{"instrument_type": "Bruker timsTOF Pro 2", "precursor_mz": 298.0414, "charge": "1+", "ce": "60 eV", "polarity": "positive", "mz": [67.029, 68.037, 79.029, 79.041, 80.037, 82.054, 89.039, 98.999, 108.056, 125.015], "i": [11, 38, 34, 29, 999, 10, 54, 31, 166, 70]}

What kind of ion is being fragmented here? [M+H]+
Based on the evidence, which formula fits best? C12H12ClN3O2S
Structure, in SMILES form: n1ccnc(N(C)S(=O)(=O)c2cccc(Cl)c2C)c1
